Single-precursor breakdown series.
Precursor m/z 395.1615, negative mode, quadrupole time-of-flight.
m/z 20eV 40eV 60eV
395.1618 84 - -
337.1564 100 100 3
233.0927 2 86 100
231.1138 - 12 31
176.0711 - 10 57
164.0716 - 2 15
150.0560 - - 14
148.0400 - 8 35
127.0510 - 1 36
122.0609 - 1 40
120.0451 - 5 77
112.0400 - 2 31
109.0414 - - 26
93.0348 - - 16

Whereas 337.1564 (C20H21N2O3-) is the most intense fragment under gentle conditions, 233.0927 (C12H13N2O3-) prevails under harsh ones.
adduct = [M-H]-
fragments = 337.1564 C20H21N2O3-, 233.0927 C12H13N2O3-, 231.1138 C13H15N2O2-, 176.0711 C10H10NO2-, 164.0716 C9H10NO2-, 150.0560 C8H8NO2-, 148.0400 C8H6NO2-, 127.0510 C5H7N2O2-
formula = C22H24N2O5
smiles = Cc1ccc(CN2C(=O)CCC2C(=O)NCc2cccc(OCC(=O)O)c2)cc1
